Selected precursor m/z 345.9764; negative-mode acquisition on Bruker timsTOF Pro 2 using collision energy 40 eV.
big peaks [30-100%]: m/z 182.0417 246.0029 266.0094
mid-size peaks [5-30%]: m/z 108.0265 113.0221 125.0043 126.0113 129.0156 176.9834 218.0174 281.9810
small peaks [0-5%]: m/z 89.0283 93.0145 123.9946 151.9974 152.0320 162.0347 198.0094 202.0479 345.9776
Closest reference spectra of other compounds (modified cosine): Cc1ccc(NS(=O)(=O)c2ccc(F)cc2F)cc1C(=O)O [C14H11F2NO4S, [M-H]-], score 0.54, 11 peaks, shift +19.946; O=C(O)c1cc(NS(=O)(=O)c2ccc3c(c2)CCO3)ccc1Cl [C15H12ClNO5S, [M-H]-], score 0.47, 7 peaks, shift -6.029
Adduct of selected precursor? [M-H]-
Enter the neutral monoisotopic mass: 346.9831
What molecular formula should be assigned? C13H8ClF2NO4S
Product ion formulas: 266.0094 C12H6F2NO2S-; 246.0029 C12H5FNO2S-; 176.9834 C6H3F2O2S-; 126.0113 C6H5ClN-; 113.0221 C6H3F2-
What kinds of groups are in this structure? carboxylic acid; aniline nitrogen; sulfonamide; benzene ring; aryl fluoride; aryl chloride
Candidate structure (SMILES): O=C(O)c1cc(NS(=O)(=O)c2ccc(F)cc2F)ccc1Cl
Molecule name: 2-chloro-5-(2,4-difluorobenzenesulfonamido)benzoic acid
